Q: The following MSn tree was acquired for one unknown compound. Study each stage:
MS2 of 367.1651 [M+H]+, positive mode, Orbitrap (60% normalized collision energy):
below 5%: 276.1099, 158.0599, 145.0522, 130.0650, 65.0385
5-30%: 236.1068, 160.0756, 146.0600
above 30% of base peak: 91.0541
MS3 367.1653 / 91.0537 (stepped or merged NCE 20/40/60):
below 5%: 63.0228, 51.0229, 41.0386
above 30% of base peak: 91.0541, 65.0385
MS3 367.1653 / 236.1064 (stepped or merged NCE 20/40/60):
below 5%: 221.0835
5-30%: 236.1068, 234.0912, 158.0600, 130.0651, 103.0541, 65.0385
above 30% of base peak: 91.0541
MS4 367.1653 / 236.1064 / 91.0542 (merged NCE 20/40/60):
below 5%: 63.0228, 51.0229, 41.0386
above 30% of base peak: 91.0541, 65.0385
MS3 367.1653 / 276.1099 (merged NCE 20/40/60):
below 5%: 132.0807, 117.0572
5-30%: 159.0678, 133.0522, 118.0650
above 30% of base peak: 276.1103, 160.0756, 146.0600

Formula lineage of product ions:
C21H23N2O4+, minus C14H16N2O4 gives C7H7+
C21H23N2O4+, minus C5H9NO3 gives C16H14NO+, minus C9H7NO gives C7H7+
C21H23N2O4+, minus C7H7 gives C14H16N2O4+
{"formula": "C21H22N2O4", "class": "Organic acids and derivatives > Carboxylic acids and derivatives > Amino acids, peptides, and analogues", "smiles": "CC(NC(=O)CCn1ccc2ccc(OCc3ccccc3)cc21)C(=O)O"}
